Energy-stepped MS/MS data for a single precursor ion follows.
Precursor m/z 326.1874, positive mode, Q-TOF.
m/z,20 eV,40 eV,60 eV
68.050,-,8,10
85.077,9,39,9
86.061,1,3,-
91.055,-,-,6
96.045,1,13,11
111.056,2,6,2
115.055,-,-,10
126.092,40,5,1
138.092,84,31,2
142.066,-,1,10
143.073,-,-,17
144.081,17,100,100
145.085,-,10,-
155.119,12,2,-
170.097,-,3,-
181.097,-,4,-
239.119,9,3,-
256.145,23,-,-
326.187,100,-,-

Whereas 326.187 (C19H24N3O2+) is the most intense fragment under gentle conditions, 144.081 (C10H10N+) prevails under harsh ones.
Question: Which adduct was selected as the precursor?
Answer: [M+H]+
Question: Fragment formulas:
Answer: 256.145 C15H18N3O+; 155.119 C8H15N2O+; 144.081 C10H10N+; 143.073 C10H9N+; 138.092 C8H12NO+; 126.092 C7H12NO+; 115.055 C9H7+; 96.045 C5H6NO+
Question: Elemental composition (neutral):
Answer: C19H23N3O2
Question: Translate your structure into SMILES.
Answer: CCCc1nc(C)c(CNC(=O)Cc2c[nH]c3c(C)cccc23)o1
